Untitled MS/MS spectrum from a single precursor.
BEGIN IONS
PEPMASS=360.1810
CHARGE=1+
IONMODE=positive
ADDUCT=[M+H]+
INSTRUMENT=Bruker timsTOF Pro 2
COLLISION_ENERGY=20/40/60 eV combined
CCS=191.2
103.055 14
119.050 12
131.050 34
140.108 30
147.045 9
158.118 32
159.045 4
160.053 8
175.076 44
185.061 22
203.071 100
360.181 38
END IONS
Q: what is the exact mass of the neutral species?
359.1733
Determine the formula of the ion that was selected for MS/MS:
C20H26NO5+
Fragment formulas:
203.071 C12H11O3+; 185.061 C12H9O2+; 175.076 C11H11O2+; 158.118 C8H16NO2+; 140.108 C8H14NO+; 131.050 C9H7O+; 119.050 C8H7O+; 103.055 C8H7+
Composition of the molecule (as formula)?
C20H25NO5
Structure, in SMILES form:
O=C(O)CCC1CCCCN1C(=O)C1CC1c1ccc2c(c1)OCCO2
